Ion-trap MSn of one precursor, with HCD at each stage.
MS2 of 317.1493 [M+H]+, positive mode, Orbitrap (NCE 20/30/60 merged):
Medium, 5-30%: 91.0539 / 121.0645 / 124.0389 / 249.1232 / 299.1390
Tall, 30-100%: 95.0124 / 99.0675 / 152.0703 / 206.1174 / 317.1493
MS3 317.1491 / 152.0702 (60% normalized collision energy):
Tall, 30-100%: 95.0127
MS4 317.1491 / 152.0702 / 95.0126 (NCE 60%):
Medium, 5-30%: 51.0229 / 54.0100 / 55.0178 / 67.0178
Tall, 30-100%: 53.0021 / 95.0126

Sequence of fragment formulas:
C17H21N2O4+, minus C9H11NO2 gives C8H10NO2+, minus C3H7N gives C5H3O2+
Formula: C17H20N2O4
Smiles: Cc1ccccc1OCC(=O)NCCCNC(=O)c1ccco1
